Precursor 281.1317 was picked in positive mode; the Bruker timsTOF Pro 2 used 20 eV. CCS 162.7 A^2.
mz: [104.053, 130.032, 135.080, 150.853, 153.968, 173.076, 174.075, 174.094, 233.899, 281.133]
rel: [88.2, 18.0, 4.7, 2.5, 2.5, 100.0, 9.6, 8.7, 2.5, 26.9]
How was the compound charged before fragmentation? [M+H]+. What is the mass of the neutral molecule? 280.1245. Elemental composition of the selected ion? C14H21N2O2S+. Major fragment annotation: 173.076 C7H13N2OS+, 135.080 C9H11O+, 130.032 C5H8NOS+, 104.053 C4H10NS+. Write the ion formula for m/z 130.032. C5H8NOS+. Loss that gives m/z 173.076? C7H8O. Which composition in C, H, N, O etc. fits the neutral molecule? C14H20N2O2S. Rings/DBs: 6. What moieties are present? urea; thioether; benzene ring. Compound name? N-[2-(2-methylphenoxy)ethyl]thiomorpholine-4-carboxamide. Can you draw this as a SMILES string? Cc1ccccc1OCCNC(=O)N1CCSCC1.
